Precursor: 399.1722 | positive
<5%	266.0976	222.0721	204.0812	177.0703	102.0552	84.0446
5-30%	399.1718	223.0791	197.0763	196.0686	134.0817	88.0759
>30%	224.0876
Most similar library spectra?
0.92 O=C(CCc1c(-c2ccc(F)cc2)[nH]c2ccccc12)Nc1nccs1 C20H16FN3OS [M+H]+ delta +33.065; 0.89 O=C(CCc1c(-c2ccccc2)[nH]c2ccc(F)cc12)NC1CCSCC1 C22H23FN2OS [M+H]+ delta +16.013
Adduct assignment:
[M+H]+
Top-ranked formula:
C22H23FN2O4
Looking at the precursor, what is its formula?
C22H24FN2O4+
Interpreted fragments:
224.0876 C15H11FN+; 204.0812 C15H10N+; 134.0817 C5H12NO3+; 102.0552 C4H8NO2+; 88.0759 C4H10NO+
What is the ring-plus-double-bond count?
12
Structure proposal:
COCC(C)(NC(=O)CCc1c(-c2ccc(F)cc2)[nH]c2ccccc12)C(=O)O
Which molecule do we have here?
2-{3-[2-(4-fluorophenyl)-1H-indol-3-yl]propanamido}-3-methoxy-2-methylpropanoic acid
Instrument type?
Bruker timsTOF Pro 2
Collision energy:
stepped 20/40/60 eV
Collision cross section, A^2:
186.6
